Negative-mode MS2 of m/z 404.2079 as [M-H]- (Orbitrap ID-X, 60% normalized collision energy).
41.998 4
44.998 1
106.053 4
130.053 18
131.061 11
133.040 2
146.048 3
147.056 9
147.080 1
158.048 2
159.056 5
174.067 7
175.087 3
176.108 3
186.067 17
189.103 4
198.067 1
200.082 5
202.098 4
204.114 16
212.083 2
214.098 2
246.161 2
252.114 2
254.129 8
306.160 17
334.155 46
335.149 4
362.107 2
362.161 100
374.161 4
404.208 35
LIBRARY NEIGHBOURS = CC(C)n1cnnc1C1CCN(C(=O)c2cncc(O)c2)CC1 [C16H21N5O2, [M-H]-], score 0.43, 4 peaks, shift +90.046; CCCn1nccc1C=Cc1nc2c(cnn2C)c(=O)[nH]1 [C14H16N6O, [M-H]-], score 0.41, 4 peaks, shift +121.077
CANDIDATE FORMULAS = C22H31NO6 (+0.1 ppm), C17H34F3NO4S (-2.2 ppm), C14H34F2N5O2PS (+3.2 ppm), C23H27N5O2 (-3.2 ppm), C11H33ClN9O3P (+4.8 ppm); 34 CHNOPSFCl formulas within 5 ppm
FORMULA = C23H27N5O2
PRECURSOR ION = C23H26N5O2-
SMILES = Cc1nc2ccc(C(=O)N3CCC4(CC3)CC(=O)c3c(cnn3C(C)C)C4)cc2[nH]1
